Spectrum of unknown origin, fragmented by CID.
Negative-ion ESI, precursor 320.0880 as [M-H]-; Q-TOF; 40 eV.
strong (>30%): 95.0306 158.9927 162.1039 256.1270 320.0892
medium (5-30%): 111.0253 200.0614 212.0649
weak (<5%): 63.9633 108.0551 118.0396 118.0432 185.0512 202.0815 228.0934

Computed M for [M-H]-: 320.0880 + 1.0073 = 321.0953
10 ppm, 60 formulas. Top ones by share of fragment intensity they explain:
C15H16FN3O2S +1.7 ppm, 100%
C12H17F2N3O3S -1.8 ppm, 97%
C14H21ClFNO2S -4.0 ppm, 99%
C14H21ClFNO2S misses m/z 118.0396; C15H16FN3O2S gets it as C6H4N3-.
Fragment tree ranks C15H16FN3O2S first (+1.7 ppm, RDBE 9).
Fragment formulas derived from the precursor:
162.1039 C9H12N3-, loss of C6H3FO2S
158.9927 C6H4FO2S-, loss of C9H11N3
95.0306 C6H4F-, loss of C9H11N3O2S
63.9633 O2S-, loss of C15H15FN3
Fragment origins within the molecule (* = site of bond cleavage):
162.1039 *Nc1cccnc1N1CCCC1
158.9927 *S(=O)(=O)c1cccc(F)c1
95.0306 *c1cccc(F)c1
Here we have 3-fluoro-N-[2-(pyrrolidin-1-yl)pyridin-3-yl]benzene-1-sulfonamide, C15H16FN3O2S, whose SMILES is O=S(=O)(Nc1cccnc1N1CCCC1)c1cccc(F)c1.
